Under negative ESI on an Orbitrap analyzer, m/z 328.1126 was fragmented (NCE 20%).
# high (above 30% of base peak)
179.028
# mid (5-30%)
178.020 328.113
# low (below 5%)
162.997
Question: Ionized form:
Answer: [M-H]-
Question: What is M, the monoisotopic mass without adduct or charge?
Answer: 329.1198
Question: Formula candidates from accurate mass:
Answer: C17H19N3O2S (+0.2 ppm), C10H19N9S2 (-1.8 ppm), C19H20ClNO2 (+4.9 ppm); 27 CHNOPSFCl formulas within 5 ppm
Question: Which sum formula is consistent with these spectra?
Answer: C17H19N3O2S
Question: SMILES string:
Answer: COc1c(C)cnc(CSc2nc3ccc(OC)cc3[nH]2)c1C
Question: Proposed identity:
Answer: Ufiprazole
